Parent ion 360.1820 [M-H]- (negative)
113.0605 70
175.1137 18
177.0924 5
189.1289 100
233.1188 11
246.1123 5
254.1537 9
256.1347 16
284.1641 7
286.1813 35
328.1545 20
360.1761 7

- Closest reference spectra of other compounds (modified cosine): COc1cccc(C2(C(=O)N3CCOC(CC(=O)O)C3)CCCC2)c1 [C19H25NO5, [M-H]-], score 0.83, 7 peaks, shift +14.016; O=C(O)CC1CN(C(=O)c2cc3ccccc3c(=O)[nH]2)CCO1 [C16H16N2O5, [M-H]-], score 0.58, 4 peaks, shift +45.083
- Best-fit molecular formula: C20H27NO5
- Precursor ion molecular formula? C20H26NO5-
- Which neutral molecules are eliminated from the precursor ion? CH4O (methanol) to 328.1545
- Molecular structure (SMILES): O1CCN(C(=O)C2(c3ccc(C)c(OC)c3)CCCC2)CC1CC(=O)O
- Instrument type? Bruker timsTOF Pro 2
- CE: 40 eV
- Collision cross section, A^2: 186.3
